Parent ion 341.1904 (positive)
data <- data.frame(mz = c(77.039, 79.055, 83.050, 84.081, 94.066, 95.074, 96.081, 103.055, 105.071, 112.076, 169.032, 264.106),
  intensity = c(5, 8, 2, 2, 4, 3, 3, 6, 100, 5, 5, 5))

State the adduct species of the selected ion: [M+H]+
What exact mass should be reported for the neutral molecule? 340.1821
Formula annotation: C17H28N2O3S
Formula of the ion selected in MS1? C17H29N2O3S+
Peak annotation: 264.106 C14H18NO2S+, 169.032 C8H9O2S+, 112.076 C6H10NO+, 105.071 C8H9+, 103.055 C8H7+, 94.066 C6H8N+, 79.055 C6H7+, 77.039 C6H5+
Assigned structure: CCc1ccccc1S(=O)(=O)N1CCC(CO)(NC(C)C)CC1
Instrument: Bruker timsTOF Pro 2
Which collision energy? 40 eV
Collision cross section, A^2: 176.4
